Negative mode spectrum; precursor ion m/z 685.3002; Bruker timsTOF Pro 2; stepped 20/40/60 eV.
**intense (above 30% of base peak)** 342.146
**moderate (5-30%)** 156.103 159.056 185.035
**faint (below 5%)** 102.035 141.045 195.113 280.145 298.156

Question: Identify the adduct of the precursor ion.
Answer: [2M-H]-
Question: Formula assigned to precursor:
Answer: C36H41N6O8-
Question: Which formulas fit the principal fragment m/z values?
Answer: 342.146 C18H20N3O4-; 185.035 C10H5N2O2-; 156.103 C8H14NO2-
Question: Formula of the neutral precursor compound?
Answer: C18H21N3O4
Question: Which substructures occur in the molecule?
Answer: carboxylic acid, amide, benzene ring, piperidine
Question: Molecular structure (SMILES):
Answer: O=C(O)CCC1CCCCN1C(=O)Cn1ncc2ccccc2c1=O
Question: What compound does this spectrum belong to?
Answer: 3-{1-[2-(1-oxo-1,2-dihydrophthalazin-2-yl)acetyl]piperidin-2-yl}propanoic acid
